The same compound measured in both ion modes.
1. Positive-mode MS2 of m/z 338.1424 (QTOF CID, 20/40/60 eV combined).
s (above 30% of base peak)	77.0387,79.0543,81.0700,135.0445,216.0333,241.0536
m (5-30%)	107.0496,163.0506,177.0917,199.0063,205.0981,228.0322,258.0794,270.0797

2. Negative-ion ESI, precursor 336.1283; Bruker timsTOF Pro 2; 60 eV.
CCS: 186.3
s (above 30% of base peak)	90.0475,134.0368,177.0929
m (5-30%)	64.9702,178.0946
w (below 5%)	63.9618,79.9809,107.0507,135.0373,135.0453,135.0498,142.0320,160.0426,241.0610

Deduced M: 337.1351 from 338.1424 as [M+H]+; 337.1356 from 336.1283 as [M-H]-.
Formula: C17H23NO4S
Fragments: from the [M-H]- precursor, 177.0929 C11H13O2-, 160.0426 C6H10NO2S-, 134.0368 C8H6O2-, 90.0475 C7H6-, 64.9702 HO2S-
Name: propan-2-yl 5-{[(cyclopent-2-en-1-yl)methyl]sulfamoyl}-2-methylbenzoate
Smiles: Cc1ccc(S(=O)(=O)NCC2C=CCC2)cc1C(=O)OC(C)C
